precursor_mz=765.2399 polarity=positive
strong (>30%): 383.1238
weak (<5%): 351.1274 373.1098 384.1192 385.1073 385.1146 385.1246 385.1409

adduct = [2M+H]+
formula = C18H20F2N2O3S
instrument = Bruker timsTOF Pro 2
collision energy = 20 eV
ccs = 267.1
